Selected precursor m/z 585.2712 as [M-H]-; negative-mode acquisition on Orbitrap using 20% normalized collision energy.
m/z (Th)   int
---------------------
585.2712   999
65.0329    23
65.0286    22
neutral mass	586.2805
formula	C34H34N8O2
class	Anilides
name	PDGFRalpha kinase inhibitor 1
smiles	Cc1ccc(NC(=O)c2ccc(CN(CCN(C)C)C(=O)c3cccnc3)cc2)cc1Nc1nccc(-c2cccnc2)n1
